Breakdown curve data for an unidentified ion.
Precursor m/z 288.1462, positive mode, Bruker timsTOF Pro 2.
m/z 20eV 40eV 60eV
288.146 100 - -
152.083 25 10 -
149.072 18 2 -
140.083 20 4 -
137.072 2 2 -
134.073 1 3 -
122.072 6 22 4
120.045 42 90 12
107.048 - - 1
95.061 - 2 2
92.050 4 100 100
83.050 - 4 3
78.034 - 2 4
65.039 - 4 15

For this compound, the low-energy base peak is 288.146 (C14H18N5O2+) and the high-energy base peak is 92.050 (C6H6N+).
adduct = [M+H]+
fragments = 152.083 C7H10N3O+; 149.072 C8H9N2O+; 140.083 C6H10N3O+; 122.072 C6H8N3+; 120.045 C7H6NO+; 92.050 C6H6N+; 65.039 C5H5+
formula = C14H17N5O2
smiles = Cc1ncccc1C(=O)NCC1CCOC1c1ncn[nH]1
